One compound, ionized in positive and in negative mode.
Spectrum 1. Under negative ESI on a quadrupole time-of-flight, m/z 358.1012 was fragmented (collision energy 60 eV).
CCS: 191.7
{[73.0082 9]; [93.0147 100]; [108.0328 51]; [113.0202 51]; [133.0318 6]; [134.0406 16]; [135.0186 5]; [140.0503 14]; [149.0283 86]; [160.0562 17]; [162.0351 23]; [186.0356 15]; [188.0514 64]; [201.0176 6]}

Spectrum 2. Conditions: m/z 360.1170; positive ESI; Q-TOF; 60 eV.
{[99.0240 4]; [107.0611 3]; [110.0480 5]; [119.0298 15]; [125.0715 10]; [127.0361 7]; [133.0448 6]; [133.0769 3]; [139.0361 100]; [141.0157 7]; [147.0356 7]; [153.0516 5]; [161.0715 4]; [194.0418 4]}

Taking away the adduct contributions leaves 359.1085 from 358.1012 as [M-H]-, 359.1097 from 360.1170 as [M+H]+.
Formula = C18H15F2N3O3
Fragments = from the [M-H]- precursor, 188.0514 C11H7FNO-, 160.0562 C10H7FN-, 113.0202 C6H3F2-, 108.0328 C5H4N2O-, 93.0147 C6H2F-
Name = 3-[5-(2,6-difluorophenyl)-1,3-oxazol-2-yl]-N-(1-methyl-6-oxo-1,6-dihydropyridin-3-yl)propanamide
Smiles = Cn1cc(NC(=O)CCc2ncc(-c3c(F)cccc3F)o2)ccc1=O
